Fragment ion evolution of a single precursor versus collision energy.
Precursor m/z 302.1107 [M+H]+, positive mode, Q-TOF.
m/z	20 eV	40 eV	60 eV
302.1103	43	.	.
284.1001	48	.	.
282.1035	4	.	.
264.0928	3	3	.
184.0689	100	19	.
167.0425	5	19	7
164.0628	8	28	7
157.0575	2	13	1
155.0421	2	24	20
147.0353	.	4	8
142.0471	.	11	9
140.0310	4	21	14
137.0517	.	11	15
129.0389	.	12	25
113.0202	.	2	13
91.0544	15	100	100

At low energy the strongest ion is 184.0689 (C8H8F2N3+), but at high energy 91.0544 (C7H7+) outgrows it.
For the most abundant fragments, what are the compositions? 284.1001 C16H12F2N3+; 184.0689 C8H8F2N3+; 142.0471 C7H6F2N+; 140.0310 C7H4F2N+; 129.0389 C6H5F2N+; 113.0202 C6H3F2+; 91.0544 C7H7+. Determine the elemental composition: C16H13F2N3O. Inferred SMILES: c1(CNc2ccc(F)c(F)c2)noc(Cc2ccccc2)n1.
